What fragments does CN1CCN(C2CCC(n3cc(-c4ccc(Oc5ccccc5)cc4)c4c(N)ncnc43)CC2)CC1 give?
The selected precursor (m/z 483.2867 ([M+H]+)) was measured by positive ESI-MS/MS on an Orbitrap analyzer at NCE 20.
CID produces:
- Intense [30-100%]: 181.170 [C11H21N2+]; 383.187 [C24H23N4O+]; 483.286 [C29H35N6O+]
- Moderate [5-30%]: 196.112
